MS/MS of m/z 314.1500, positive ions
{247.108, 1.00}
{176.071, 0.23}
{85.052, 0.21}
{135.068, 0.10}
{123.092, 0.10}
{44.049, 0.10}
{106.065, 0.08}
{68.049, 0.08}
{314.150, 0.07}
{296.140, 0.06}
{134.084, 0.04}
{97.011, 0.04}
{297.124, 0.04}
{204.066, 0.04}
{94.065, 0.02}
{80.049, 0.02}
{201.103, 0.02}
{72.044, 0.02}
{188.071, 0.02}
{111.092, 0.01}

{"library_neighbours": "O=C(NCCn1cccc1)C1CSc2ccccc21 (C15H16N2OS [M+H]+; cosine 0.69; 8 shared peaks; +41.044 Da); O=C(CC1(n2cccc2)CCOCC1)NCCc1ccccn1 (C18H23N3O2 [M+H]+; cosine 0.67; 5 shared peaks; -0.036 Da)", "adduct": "[M+H]+", "neutral_mass": "313.1426", "formula": "C17H19N3O3", "fragments": "247.108 C13H15N2O3+; 176.071 C10H10NO2+; 135.068 C8H9NO+; 123.092 C7H11N2+; 106.065 C7H8N+; 85.052 C4H7NO+; 68.049 C4H6N+; 44.049 C2H6N+", "rdbe": "10", "smiles": "O=C(COc1ccc2c(c1)NC(=O)CC2)NCCn1cccc1", "instrument": "Orbitrap ID-X", "collision_energy": "NCE 30%"}
